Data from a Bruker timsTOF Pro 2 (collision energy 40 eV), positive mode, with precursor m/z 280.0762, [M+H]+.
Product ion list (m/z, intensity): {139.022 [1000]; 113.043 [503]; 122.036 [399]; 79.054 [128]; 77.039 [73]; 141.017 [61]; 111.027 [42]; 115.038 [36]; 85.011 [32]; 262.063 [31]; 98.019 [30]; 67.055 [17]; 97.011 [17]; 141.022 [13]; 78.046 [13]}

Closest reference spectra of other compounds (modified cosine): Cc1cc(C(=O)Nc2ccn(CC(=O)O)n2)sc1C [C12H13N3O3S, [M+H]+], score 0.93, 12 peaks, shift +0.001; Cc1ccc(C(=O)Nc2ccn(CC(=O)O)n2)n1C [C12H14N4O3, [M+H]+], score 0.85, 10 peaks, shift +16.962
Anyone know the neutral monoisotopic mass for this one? 279.0678
Candidate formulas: C9H14FN3O4S (+0.1 ppm), C12H13N3O3S (+4.2 ppm), C7H14ClN7OS (+7.2 ppm); 42 CHNOPSFCl formulas within 10 ppm
What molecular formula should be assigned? C12H13N3O3S
Give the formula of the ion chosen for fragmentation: C12H14N3O3S+
What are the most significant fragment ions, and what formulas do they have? 139.022 C7H7OS+; 122.036 C5H4N3O+; 113.043 C6H9S+; 111.027 C6H7S+; 98.019 C5H6S+
Resolved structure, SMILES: Cc1cc(C)c(C(=O)Nc2ccn(CC(=O)O)n2)s1
Which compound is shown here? 2-[3-(3,5-dimethylthiophene-2-amido)-1H-pyrazol-1-yl]acetic acid
